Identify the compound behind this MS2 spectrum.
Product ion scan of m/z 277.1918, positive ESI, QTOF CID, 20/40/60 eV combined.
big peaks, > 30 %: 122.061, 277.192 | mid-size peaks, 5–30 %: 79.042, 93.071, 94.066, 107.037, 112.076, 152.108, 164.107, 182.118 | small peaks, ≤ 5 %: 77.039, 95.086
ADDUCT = [M+H]+
FORMULA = C16H24N2O2
SMILES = CCc1[nH]ccc1C(=O)N1CCC2(CCOCC2)C1C
NAME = 2-(2-ethyl-1H-pyrrole-3-carbonyl)-1-methyl-8-oxa-2-azaspiro[4.5]decane
